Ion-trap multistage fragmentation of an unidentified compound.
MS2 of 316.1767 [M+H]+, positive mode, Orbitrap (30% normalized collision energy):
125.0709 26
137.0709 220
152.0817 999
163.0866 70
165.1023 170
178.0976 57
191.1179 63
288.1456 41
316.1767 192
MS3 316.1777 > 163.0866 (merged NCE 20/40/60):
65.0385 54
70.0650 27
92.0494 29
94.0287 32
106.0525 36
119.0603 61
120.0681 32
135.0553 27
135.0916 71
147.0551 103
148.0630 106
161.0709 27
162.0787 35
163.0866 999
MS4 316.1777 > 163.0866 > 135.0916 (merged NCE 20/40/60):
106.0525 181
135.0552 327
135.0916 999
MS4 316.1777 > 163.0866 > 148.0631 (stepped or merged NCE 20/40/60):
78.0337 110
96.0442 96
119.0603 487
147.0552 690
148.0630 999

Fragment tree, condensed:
C16H22N5O2+ -(C7H11N3O)-> C9H11N2O+ -(CO)-> C8H11N2+
C16H22N5O2+ -(C7H11N3O)-> C9H11N2O+ -(CH3)-> C8H8N2O+
1. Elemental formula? C16H21N5O2
2. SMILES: c1(N2CCN(c3cccc(OCC)n3)CC2)nccc(OC)n1
